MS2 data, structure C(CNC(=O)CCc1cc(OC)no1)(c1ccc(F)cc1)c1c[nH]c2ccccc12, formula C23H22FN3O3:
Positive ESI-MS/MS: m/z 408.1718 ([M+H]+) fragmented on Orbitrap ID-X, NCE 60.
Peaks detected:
- +++ 30-100%: 118.0648 [C8H8N+], 121.0445 [C8H6F+], 126.0546 [C6H8NO2+], 138.0711 [C8H9FN+]
- ++ 5-30%: 83.0362 [C4H5NO+], 91.0539 [C7H7+], 142.0650 [C10H8N+], 238.1028 [C16H13FN+]
- + 0-5%: 55.0176 [C3H3O+], 111.0312 [C5H5NO2+], 112.0390 [C5H6NO2+], 154.0496 [C7H8NO3+], 223.0791 [C15H10FN+]
